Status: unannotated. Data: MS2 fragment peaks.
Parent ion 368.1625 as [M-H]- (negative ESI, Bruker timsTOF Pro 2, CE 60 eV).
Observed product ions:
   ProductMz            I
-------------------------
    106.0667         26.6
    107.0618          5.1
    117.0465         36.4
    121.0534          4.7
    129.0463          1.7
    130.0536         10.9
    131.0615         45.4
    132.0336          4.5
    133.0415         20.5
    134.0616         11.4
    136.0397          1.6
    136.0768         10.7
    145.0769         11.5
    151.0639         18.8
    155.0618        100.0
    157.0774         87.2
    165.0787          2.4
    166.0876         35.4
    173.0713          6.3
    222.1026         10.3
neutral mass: 369.1689
precursor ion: C20H22N3O4-
fragments: 166.0876 C9H12NO2-; 157.0774 C10H9N2-; 155.0618 C10H7N2-; 151.0639 C8H9NO2-; 133.0415 C7H5N2O-; 131.0615 C8H7N2-; 117.0465 C7H5N2-; 106.0667 C7H8N-
formula: C20H23N3O4
rdbe: 11
groups: ester, amide, lactam, methoxy, benzene ring
smiles: CCc1[nH]c(C(=O)Nc2ccccc2N2CCCC2=O)c(C)c1C(=O)OC
